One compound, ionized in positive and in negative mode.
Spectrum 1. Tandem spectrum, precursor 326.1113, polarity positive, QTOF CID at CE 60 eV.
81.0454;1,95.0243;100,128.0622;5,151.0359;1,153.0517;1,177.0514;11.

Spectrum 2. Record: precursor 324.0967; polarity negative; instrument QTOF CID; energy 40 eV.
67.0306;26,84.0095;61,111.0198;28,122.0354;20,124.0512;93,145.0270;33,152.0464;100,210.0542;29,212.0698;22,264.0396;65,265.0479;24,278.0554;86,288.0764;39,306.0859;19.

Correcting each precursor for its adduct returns 325.1040 from 326.1113 as [M+H]+; 325.1040 from 324.0967 as [M-H]-.
What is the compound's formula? C15H14F3N3O2. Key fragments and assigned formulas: from the [M-H]- precursor, 278.0554 C13H7F3N3O-; 264.0396 C12H5F3N3O-; 152.0464 C6H6N3O2-; 124.0512 C5H6N3O-; 84.0095 C3H2NO2-. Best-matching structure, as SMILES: O=C(c1cc[nH]n1)N1CC(O)CC1c1ccc(C(F)(F)F)cc1.
